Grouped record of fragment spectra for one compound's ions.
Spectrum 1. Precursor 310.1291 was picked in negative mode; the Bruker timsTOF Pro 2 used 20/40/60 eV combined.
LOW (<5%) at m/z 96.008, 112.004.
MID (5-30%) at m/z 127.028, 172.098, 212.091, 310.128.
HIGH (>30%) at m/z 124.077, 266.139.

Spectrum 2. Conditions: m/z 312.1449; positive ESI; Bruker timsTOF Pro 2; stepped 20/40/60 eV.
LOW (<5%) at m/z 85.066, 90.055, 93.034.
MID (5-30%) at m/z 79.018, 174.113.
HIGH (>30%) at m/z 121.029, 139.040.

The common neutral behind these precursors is 311.1364 from 310.1291 as [M-H]-, 311.1376 from 312.1449 as [M+H]+.
Formula: C15H21NO6
Fragments: from the [M+H]+ precursor, 174.113 C8H16NO3+; 139.040 C7H7O3+; 121.029 C7H5O2+; 93.034 C6H5O+; 79.018 C5H3O+
Smiles: Cc1oc(CN(C)C(=O)COCC2CCCO2)cc1C(=O)O
